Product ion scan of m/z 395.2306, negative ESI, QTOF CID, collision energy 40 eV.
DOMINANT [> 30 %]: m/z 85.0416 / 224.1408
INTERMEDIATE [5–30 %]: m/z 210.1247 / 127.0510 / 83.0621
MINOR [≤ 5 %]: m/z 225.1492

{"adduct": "[M+HCOO]-", "formula": "C18H30N4O3", "smiles": "CCC(CC)c1cc(C(=O)NCCNC(=O)NC2CCCCC2)on1"}
